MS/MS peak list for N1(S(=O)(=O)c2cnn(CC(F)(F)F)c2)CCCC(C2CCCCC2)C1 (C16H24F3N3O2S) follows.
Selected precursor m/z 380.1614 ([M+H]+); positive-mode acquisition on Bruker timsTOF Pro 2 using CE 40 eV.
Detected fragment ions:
```text
81.071, 0.044
84.081, 0.140
95.086, 0.135
109.102, 0.075
110.022, 0.054
124.113, 0.057
152.144, 0.050
166.160, 0.089
212.994, 1.000
242.021, 0.065
```
